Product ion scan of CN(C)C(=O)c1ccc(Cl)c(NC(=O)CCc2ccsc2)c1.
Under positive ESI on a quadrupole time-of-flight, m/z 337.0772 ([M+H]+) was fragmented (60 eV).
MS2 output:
227.041 -- 32
200.053 -- 31
199.045 -- 28
195.068 -- 28
186.038 -- 23
159.031 -- 55
154.006 -- 120
131.037 -- 82
126.011 -- 296
121.011 -- 86
111.027 -- 149
97.011 -- 1000
90.035 -- 175
77.039 -- 31
72.045 -- 106
